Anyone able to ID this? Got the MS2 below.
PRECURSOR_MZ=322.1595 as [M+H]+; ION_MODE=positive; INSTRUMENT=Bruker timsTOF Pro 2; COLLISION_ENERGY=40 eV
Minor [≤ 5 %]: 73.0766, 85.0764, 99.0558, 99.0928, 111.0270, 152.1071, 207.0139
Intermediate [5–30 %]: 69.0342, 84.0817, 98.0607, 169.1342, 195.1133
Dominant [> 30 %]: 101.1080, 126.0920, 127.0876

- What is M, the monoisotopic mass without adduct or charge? 321.1511
- Which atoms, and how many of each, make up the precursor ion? C16H24N3O2S+
- Major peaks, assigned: 127.0876 C6H11N2O+; 126.0920 C7H12NO+; 101.1080 C5H13N2+
- Assignment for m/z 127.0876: C6H11N2O+
- If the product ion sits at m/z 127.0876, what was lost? C10H13NOS
- Write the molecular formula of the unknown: C16H23N3O2S
- DBE: 7
- Which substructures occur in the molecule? amide; urea; thiophene
- Canonical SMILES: O=C(NCCc1ccsc1)N1CCCN(C(=O)C2CC2)CC1
